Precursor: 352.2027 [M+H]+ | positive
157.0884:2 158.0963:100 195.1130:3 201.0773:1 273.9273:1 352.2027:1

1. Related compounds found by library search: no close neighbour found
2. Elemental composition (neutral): C21H25N3O2
3. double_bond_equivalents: 11
4. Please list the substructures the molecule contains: imide, urea, benzene ring, indole, pyrrolidine
5. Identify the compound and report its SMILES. Cc1cccc2c(CCN3C(=O)C4CC5CCCCC5N4C3=O)c[nH]c12
6. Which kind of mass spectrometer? Orbitrap ID-X
7. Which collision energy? NCE 30
